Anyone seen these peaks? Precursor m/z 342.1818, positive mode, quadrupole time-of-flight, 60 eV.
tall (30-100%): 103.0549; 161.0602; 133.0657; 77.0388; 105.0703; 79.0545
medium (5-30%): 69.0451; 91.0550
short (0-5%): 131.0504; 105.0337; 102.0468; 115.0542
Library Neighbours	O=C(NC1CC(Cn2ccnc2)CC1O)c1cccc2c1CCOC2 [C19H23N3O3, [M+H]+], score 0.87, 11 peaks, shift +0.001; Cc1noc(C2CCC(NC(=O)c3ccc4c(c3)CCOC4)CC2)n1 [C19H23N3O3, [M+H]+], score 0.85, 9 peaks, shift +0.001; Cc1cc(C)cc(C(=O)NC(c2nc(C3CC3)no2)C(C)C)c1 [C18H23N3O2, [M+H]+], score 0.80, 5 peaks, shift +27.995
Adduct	[M+H]+
Candidate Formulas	C19H23N3O3 (+1.7 ppm), C16H27ClF3NO (+3.5 ppm), C15H27F3NO2P (+4.0 ppm), C13H25F2N3O5 (-5.0 ppm); 40 CHNOPSFCl formulas within 10 ppm
Formula	C19H23N3O3
Fragments	161.0602 C10H9O2+; 133.0657 C9H9O+; 103.0549 C8H7+
Diagnostic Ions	105.0337 = benzoyl, 91.0550 = benzyl/tropylium, 77.0388 = phenyl
Groups	amide, alcohol, benzene ring, pyrazole
Smiles	O=C(NC1CC(Cn2cccn2)CC1O)c1cccc2c1COCC2
